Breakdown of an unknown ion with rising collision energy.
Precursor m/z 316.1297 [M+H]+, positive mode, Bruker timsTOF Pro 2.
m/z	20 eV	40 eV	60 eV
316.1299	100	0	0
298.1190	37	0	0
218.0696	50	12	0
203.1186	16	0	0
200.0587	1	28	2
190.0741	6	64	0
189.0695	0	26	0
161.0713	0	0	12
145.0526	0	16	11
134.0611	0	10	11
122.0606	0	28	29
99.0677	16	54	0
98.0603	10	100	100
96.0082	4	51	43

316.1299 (C16H18N3O4+) dominates at low energy and 98.0603 (C5H8NO+) at high energy.
1. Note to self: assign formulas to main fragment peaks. 298.1190 C16H16N3O3+; 203.1186 C12H15N2O+; 200.0587 C11H8N2O2+; 190.0741 C10H10N2O2+; 161.0713 C9H9N2O+; 145.0526 C9H7NO+; 134.0611 C8H8NO+; 122.0606 C7H8NO+
2. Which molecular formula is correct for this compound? C16H17N3O4
3. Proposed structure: Cc1cc(OC2CCN(C)C2=O)ccc1NC(=O)c1cocn1
